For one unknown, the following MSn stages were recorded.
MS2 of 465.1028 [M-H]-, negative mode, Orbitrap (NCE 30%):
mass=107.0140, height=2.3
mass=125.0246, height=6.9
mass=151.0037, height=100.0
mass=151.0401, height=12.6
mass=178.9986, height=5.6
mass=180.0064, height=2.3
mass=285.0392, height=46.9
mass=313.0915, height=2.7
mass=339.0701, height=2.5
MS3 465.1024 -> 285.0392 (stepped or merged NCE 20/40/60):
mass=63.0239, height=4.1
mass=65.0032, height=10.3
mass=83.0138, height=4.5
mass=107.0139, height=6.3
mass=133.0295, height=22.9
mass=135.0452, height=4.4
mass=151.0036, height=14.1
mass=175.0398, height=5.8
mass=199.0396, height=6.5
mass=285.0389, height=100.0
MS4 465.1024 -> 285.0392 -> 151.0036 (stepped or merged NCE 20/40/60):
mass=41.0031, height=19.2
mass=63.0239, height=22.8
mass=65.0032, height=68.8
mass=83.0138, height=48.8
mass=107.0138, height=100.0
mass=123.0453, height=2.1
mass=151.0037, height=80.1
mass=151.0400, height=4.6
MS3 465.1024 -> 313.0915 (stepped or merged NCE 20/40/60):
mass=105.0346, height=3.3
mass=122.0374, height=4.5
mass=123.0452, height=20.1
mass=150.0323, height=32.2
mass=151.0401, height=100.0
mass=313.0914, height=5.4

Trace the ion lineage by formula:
C21H21O12- -(C6H12O6)-> C15H9O6- -(C8H6O2)-> C7H3O4-
C21H21O12- -(C7H4O4)-> C14H17O8-
FORMULA	C21H22O12
CLASS	Flavonoids / Flavonoid glycosides
NAME	Taxifolin-3-glucoside
SMILES	O=C1c2c(O)cc(O)cc2OC(c2ccc(O)c(O)c2)C1OC1OC(CO)C(O)C(O)C1O
